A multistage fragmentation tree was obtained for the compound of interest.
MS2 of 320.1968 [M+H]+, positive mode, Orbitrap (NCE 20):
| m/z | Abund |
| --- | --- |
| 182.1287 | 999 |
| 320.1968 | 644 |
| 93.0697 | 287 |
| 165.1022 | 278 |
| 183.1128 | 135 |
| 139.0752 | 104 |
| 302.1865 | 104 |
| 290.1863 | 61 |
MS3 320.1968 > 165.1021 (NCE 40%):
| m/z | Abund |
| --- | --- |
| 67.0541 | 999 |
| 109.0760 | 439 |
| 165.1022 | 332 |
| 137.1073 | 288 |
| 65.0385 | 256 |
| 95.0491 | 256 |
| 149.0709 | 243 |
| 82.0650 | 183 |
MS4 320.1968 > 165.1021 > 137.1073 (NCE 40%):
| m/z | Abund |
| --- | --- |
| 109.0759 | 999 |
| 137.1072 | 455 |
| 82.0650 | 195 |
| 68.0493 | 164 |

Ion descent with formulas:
C17H26N3O3+ -(C8H13NO2)-> C9H13N2O+ -(CO)-> C8H13N2+
1. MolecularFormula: C17H25N3O3
2. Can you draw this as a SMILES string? CCc1n[nH]c(=O)c(CNC(=O)C2CC23CCOCC3)c1CC
